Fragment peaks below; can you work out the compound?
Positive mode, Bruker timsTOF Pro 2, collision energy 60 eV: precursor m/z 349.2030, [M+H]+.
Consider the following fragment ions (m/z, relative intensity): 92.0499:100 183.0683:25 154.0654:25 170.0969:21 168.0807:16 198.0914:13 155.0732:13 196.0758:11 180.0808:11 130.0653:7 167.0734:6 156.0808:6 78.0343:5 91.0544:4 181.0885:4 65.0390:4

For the [M+H]+ case the neutral comes to 349.2030 - 1.0073 = 348.1957 Da.
34 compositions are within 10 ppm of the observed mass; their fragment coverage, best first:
C21H24N4O +2.0 ppm, 100%
C18H25FN4O2 -1.2 ppm, 92%
C19H29N2O2P -2.7 ppm, 92%
Fragment-based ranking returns C21H24N4O; error = +2.0 ppm, RDBE = 12.
Taking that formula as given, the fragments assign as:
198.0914 C13H12NO+, loss of C8H13N3
170.0969 C12H12N+, loss of C9H13N3O
168.0807 C12H10N+, loss of C9H15N3O
154.0654 C11H8N+, loss of C10H17N3O
92.0499 C6H6N+, loss of C15H19N3O
Possible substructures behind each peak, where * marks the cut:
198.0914 *Cc1ccccc1OCc1ccccn1
92.0499 *Cc1ccccn1
Confirmed: Cn1cc(C2CCCN2Cc2ccccc2OCc2ccccn2)cn1 (C21H24N4O).
